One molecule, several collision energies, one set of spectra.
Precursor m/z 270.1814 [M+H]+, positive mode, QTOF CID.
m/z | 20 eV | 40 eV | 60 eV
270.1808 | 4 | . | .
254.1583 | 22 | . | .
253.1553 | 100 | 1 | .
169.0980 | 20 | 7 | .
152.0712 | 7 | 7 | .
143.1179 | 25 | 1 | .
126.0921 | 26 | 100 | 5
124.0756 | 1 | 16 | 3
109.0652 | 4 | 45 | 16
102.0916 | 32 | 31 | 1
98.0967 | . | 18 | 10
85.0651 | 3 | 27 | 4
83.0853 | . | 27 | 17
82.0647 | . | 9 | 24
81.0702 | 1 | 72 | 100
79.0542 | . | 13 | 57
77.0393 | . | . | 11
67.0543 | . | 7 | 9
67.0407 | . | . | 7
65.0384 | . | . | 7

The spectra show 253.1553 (C13H21N2O3+) as the strongest signal at low energy, with 81.0702 (C6H9+) taking its place at high energy.
Q: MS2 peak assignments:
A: 253.1553 C13H21N2O3+; 169.0980 C8H13N2O2+; 143.1179 C7H15N2O+; 126.0921 C7H12NO+; 124.0756 C7H10NO+; 109.0652 C7H9O+; 102.0916 C5H12NO+; 98.0967 C6H12N+
Q: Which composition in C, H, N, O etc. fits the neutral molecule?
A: C13H23N3O3
Q: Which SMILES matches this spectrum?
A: NC(=O)C1CCCCC1NC(=O)NCC1CCCO1
Q: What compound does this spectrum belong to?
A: 2-({[(oxolan-2-yl)methyl]carbamoyl}amino)cyclohexane-1-carboxamide
